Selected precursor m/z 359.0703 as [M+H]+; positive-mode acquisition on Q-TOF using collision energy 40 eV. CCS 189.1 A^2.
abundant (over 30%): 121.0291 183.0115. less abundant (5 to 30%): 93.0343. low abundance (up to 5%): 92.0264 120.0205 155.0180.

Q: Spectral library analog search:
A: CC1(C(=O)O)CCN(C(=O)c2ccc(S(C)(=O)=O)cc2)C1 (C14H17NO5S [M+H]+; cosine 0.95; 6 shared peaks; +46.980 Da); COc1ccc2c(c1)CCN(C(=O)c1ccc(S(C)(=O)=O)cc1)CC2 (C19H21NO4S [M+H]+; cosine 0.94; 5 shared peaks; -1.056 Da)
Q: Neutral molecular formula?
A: C17H14N2O5S
Q: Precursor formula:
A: C17H15N2O5S+
Q: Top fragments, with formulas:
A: 121.0291 C7H5O2+; 120.0205 C7H4O2+; 93.0343 C6H5O+; 92.0264 C6H4O+
Q: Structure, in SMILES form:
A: CS(=O)(=O)c1ccc(-c2nc(-c3ccc4c(c3)OCCO4)no2)cc1
